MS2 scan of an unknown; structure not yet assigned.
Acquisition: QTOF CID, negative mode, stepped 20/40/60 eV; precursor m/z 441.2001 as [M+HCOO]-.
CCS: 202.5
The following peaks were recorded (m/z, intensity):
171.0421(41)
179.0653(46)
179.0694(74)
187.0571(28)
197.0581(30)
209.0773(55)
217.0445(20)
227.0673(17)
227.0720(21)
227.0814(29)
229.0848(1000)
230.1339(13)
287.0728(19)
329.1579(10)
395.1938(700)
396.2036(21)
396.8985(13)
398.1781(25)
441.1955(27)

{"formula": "C21H27F3N2O2", "groups": "urea; benzene ring; trifluoromethyl", "smiles": "FC(F)(F)c1cccc(C2(CNC(=O)N3CC(C4CCC4)C3)CCOCC2)c1"}
